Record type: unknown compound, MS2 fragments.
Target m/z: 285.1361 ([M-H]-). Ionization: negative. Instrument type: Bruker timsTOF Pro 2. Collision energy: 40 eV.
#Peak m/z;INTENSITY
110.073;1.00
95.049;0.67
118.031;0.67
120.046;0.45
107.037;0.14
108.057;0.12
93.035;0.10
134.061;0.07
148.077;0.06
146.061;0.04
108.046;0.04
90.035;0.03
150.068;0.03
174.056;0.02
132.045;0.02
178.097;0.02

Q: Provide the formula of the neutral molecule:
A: C15H18N4O2
Q: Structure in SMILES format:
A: c1ccc2c(c1)N(CC(=O)Nc1cc(C)nn1C)CCO2
